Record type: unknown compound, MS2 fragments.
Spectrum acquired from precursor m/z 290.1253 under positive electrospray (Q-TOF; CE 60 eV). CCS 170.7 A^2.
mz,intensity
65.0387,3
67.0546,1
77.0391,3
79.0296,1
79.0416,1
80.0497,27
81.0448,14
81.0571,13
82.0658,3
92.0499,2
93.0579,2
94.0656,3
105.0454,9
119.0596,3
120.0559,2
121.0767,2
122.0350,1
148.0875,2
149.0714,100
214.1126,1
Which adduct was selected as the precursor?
[M+H]+
neutral_monoisotopic_mass:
289.1175
Elemental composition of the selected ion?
C13H16N5O3+
Which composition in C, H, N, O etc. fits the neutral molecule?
C13H15N5O3
What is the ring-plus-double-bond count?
9
Please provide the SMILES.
n1(CC(=O)O)ccc(NC(=O)c2cc(C3CC3)n(C)n2)n1
